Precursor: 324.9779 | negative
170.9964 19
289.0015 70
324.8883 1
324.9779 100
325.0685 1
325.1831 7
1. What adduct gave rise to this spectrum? [M-H]-
2. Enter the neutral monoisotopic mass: 325.9861
3. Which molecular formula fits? C13H8Cl2N2O4
4. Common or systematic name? niclosamide
5. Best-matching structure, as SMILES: O=C(Nc1ccc([N+](=O)[O-])cc1Cl)c1cc(Cl)ccc1O
6. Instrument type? Orbitrap ID-X
7. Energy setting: NCE 20
